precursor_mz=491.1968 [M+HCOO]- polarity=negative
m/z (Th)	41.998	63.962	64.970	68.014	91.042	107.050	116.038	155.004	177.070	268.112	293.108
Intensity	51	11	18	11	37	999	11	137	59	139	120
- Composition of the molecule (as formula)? C22H30N4O4S
- Which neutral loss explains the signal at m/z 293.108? C10H14O4
- Which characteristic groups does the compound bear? tertiary amine, sulfonamide, urea, benzene ring
- Please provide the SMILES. Cc1ccccc1OCCNC(=O)Nc1cccc(S(=O)(=O)N2CCCN(C)CC2)c1
- Which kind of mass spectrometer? Orbitrap ID-X
- Which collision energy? NCE 60
